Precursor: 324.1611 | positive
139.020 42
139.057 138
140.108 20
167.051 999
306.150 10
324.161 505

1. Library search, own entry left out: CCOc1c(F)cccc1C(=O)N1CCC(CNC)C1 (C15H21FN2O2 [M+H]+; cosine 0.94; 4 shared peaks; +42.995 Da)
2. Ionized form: [M+H]+
3. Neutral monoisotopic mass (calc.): 323.1533
4. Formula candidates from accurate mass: C17H22FNO4 (+1.7 ppm), C10H19F6N5 (-2.0 ppm), C11H26N5O2PS (-2.0 ppm), C18H23F2NS (+5.9 ppm); 32 CHNOPSFCl formulas within 10 ppm
5. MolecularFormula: C17H22FNO4
6. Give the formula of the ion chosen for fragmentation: C17H23FNO4+
7. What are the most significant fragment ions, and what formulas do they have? 167.051 C9H8FO2+; 139.057 C8H8FO+; 139.020 C7H4FO2+
8. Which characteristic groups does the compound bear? carboxylic acid, amide, benzene ring, piperidine, aryl fluoride
9. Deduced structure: CCOc1c(F)cccc1C(=O)N1CCCC(CCC(=O)O)C1
10. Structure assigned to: 3-[1-(2-ethoxy-3-fluorobenzoyl)piperidin-3-yl]propanoic acid
11. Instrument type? Bruker timsTOF Pro 2
12. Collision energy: 20 eV
13. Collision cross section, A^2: 169.5
